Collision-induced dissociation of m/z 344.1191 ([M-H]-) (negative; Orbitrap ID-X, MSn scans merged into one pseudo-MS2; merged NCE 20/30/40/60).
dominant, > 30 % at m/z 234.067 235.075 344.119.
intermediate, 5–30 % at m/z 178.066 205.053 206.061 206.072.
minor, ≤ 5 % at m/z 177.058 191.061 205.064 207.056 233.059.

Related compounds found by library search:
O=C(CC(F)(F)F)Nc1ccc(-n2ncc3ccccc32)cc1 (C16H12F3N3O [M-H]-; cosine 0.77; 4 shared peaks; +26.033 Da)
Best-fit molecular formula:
C21H16FN3O
Translate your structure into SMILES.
c1c(OCc2ccc(F)cc2)cccc1-c1[nH]ncc1-c1ccncc1
Which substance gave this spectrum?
LolCDE-IN-1
